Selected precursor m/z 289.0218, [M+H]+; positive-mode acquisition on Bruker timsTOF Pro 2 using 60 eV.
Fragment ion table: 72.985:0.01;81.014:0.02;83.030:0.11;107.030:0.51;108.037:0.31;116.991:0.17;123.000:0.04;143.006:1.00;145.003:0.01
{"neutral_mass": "288.0136", "fragments": "143.006 C7H5ClF+; 108.037 C7H5F+; 107.030 C7H4F+", "formula": "C11H10ClFN2O2S", "smiles": "CS(=O)(=O)c1nccn1Cc1cc(Cl)ccc1F"}
